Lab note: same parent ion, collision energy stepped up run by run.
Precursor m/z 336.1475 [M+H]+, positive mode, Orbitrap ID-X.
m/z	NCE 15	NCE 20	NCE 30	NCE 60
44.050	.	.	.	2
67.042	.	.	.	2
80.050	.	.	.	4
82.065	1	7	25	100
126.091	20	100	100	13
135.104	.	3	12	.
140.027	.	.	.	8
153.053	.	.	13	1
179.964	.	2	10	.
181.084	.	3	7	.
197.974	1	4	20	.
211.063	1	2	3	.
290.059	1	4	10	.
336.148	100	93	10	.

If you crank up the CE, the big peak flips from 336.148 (C17H23ClN3O2+) to 82.065 (C5H8N+).
1. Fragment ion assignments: 135.104 C9H13N+, 126.091 C7H12NO+, 82.065 C5H8N+
2. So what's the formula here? C17H22ClN3O2
3. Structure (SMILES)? c1ccc(Cl)cc1N1CCC(NC(=O)CCC2CCNC2)C1=O
